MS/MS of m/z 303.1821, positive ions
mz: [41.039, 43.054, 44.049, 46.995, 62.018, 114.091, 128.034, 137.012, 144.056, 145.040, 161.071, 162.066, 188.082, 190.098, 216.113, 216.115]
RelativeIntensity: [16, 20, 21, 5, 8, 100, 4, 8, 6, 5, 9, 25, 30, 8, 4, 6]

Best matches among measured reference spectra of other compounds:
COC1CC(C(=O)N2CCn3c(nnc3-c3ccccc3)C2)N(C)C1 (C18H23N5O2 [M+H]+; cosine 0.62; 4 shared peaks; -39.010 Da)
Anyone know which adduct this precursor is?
[M+H]+
Which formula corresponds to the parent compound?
C16H22N4O2
Which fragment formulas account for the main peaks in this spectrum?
190.098 C10H12N3O+, 188.082 C10H10N3O+, 162.066 C8H8N3O+, 161.071 C9H9N2O+, 114.091 C6H12NO+, 44.049 C2H6N+, 43.054 C3H7+, 41.039 C3H5+
Translate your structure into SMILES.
c1ccc2c(c1)nc(NCCNC(=O)C(C)C)c(=O)n2CC
Instrument:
Orbitrap ID-X
Energy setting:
NCE 60%
